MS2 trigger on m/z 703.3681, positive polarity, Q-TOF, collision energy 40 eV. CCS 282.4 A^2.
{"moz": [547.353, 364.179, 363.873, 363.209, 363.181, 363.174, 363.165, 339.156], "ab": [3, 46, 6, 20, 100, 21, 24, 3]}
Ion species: [2M+Na]+. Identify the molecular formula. C19H24N4O2.
